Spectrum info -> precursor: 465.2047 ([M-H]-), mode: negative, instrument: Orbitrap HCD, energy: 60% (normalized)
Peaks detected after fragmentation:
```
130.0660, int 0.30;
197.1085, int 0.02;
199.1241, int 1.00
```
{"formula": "C27H26N6O2", "smiles": "O=C(Nc1cccc(Cn2nc3ccccn3c2=O)c1)N1CCCC(c2cc3ccccc3[nH]2)C1"}
